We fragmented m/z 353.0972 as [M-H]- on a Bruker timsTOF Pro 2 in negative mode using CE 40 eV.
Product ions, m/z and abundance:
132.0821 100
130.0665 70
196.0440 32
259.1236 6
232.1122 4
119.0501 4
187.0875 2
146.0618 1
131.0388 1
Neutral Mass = 354.1038
Formula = C19H18N2O3S
Rdbe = 12
Groups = amide, benzene ring, indole
Smiles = Cc1[nH]c2ccccc2c1C(=O)N(C)C1CS(=O)(=O)c2ccccc21
